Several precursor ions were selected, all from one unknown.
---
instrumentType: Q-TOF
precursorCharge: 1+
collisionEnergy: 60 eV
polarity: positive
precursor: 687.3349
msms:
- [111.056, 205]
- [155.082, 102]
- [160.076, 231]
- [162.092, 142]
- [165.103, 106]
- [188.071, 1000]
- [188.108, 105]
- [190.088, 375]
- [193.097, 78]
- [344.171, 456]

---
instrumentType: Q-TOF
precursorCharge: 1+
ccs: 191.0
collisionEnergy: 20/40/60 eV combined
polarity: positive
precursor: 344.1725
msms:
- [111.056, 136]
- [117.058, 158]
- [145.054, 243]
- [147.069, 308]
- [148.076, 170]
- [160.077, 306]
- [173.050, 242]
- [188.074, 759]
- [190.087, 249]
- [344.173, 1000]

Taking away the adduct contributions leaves 343.1638 from 687.3349 as [2M+H]+; 343.1652 from 344.1725 as [M+H]+.
{"formula": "C17H21N5O3", "fragments": "from the [M+H]+ precursor, 147.069 C7H7N4+, 111.056 C5H7N2O+", "smiles": "COc1ccc(-n2nnc(C(=O)N3CCOC4CNCC43)c2C)cc1"}
